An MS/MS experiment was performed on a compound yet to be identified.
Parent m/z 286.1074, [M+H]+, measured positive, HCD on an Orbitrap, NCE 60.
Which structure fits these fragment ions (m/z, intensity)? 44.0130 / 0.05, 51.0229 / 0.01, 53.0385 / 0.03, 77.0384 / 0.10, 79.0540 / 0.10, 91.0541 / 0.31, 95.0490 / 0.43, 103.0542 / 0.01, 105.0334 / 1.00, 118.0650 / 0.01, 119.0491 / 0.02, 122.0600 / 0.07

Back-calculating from [M+H]+, 286.1074 - 1.0073 yields a neutral mass of 285.1001 Da.
A 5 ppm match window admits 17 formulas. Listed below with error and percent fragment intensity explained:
C16H15NO4 +0.1 ppm, 100%
C9H15N7O2S -2.4 ppm, 100%
C11H16ClN5O2 +3.1 ppm, 100%
C10H16N5O3P +3.7 ppm, 100%
Candidate C16H15NO4 preferred (+0.1 ppm, RDBE 10); candidates such as C9H15N7O2S achieve the same coverage only with more heteroatom kinds.
Interpreting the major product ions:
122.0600 C7H8NO+, loss of C9H8O3
105.0334 C7H5O+, loss of C9H11NO3; benzoyl
91.0541 C7H7+, loss of C9H9NO4; benzyl/tropylium
79.0540 C6H7+, loss of C10H9NO4
77.0384 C6H5+, loss of C10H11NO4; phenyl
Pieces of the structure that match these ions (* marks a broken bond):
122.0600 *NC(=O)c1ccccc1
105.0334 *C(=O)c1ccccc1
91.0541 *C(*)c1ccccc1
Spectrum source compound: O=C(NC(c1ccccc1)C(O)C(=O)O)c1ccccc1, C16H15NO4.
